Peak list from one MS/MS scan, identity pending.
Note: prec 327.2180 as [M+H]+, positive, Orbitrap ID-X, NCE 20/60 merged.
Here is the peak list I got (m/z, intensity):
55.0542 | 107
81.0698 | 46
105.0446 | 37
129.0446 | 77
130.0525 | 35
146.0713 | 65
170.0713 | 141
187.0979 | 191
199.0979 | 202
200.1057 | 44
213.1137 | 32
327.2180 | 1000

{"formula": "C19H26N4O", "smiles": "Cc1nc(NCCC2CC(C)OC(C)C2)cc(-c2ccccn2)n1"}
